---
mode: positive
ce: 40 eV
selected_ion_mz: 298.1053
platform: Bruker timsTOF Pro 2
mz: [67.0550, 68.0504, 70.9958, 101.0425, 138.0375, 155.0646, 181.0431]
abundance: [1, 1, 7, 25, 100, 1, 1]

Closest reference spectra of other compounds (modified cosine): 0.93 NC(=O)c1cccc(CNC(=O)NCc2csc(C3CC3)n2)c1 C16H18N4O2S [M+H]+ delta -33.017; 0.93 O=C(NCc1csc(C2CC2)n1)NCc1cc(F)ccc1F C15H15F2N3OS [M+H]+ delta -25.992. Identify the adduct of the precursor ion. [M+H]+. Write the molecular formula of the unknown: C13H19N3OS2. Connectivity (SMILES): C(=O)(NCc1csc(C2CC2)n1)NC1CCCSC1.
